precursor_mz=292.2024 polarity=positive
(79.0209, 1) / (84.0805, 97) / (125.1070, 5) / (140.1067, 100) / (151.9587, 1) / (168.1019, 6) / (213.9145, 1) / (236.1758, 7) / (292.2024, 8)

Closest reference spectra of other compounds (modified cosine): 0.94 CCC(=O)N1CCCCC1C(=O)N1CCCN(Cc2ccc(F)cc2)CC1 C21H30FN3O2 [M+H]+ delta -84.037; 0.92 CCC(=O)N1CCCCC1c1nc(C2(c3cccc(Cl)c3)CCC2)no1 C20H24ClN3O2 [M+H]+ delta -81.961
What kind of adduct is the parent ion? [M+H]+
Formulas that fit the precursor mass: C16H25N3O2 (+1.5 ppm), C14H30NO3P (-4.1 ppm), C11H26ClN7 (+4.5 ppm); 6 CHNOPSFCl formulas within 5 ppm
Which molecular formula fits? C16H25N3O2
Can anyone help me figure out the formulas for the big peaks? 236.1758 C13H22N3O+, 140.1067 C8H14NO+, 125.1070 C7H13N2+, 84.0805 C5H10N+
Notable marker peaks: 84.0805 = tetrahydropyridinium (piperidine type)
In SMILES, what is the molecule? C(C)C(=O)N1CCCCC1c1nc(C2CCCCC2)no1
Compound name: 1-[2-(3-cyclohexyl-1,2,4-oxadiazol-5-yl)piperidin-1-yl]propan-1-one
Instrument: Orbitrap ID-X
CE: NCE 20%
